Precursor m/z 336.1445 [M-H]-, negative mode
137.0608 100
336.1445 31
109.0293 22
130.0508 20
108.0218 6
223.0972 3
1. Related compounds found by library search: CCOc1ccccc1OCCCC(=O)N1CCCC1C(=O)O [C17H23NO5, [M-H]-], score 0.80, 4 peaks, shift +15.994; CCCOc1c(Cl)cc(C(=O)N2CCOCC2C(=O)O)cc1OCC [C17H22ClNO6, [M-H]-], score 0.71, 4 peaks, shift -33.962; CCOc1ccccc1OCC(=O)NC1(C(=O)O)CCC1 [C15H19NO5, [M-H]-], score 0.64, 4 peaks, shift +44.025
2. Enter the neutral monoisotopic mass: 337.1525
3. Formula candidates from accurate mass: C17H23NO6 (-2.3 ppm), C13H19F4N5O (-2.4 ppm), C14H20FN7S (+9.7 ppm); 41 CHNOPSFCl formulas within 10 ppm
4. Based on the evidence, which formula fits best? C17H23NO6
5. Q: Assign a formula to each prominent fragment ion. 137.0608 C8H9O2-; 130.0508 C5H8NO3-; 109.0293 C6H5O2-; 108.0218 C6H4O2-
6. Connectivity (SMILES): CCOc1ccccc1OCCCC(=O)N1CCOCC1C(=O)O
7. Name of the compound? 4-[4-(2-ethoxyphenoxy)butanoyl]morpholine-3-carboxylic acid
8. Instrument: Bruker timsTOF Pro 2
9. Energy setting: 20 eV
10. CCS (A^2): 182.2
